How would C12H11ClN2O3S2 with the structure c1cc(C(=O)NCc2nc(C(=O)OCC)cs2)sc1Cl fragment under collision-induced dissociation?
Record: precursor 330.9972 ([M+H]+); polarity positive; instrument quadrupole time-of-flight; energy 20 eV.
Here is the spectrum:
Product m/z,rel_int
284.9559,999
144.9513,794
170.0276,415
330.9971,410
302.9681,65
213.0335,40
141.9962,38
141.0131,33
166.9913,22
Collision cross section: 173.2
